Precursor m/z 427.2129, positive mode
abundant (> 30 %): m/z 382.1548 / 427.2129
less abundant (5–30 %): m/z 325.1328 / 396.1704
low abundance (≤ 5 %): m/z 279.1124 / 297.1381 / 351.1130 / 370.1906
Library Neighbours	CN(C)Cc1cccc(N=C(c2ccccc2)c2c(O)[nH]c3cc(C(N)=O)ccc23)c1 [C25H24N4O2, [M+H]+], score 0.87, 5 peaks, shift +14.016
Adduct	[M+H]+
Candidate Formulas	C26H26N4O2 (+0.1 ppm), C14H29F2N8O3P (-2.8 ppm), C25H30O6 (+3.2 ppm); 62 CHNOPSFCl formulas within 5 ppm
Formula	C26H26N4O2
Fragments	396.1704 C25H22N3O2+; 382.1548 C24H20N3O2+; 325.1328 C22H17N2O+
Groups	amide, tertiary amine, benzene ring, indole
Smiles	CNC(=O)c1ccc2c(C(=Nc3cccc(CN(C)C)c3)c3ccccc3)c(O)[nH]c2c1
Name	MEK inhibitor
Instrument	Orbitrap ID-X
Collision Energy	NCE 20%
